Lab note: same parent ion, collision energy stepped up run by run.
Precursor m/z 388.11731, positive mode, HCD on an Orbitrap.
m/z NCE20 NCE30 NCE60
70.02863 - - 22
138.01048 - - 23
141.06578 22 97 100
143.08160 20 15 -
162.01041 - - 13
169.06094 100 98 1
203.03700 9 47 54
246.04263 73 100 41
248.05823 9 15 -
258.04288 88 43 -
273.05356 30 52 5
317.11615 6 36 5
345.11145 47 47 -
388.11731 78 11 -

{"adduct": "[M+H]+", "fragments": "273.05356 C13H10ClN4O+; 258.04288 C13H9ClN3O+; 70.02863 C3H4NO+", "formula": "C18H18ClN5O3", "smiles": "Cc1cc2nn(CC(=O)N3CCOCC3)c(=O)n2c(-c2cccc(Cl)c2)n1", "name": "5-(3-CHLOROPHENYL)-7-METHYL-2-[2-(MORPHOLIN-4-YL)-2-OXOETHYL]-2H,3H-[1,2,4]TRIAZOLO[4,3-C]PYRIMIDIN-3-ONE"}
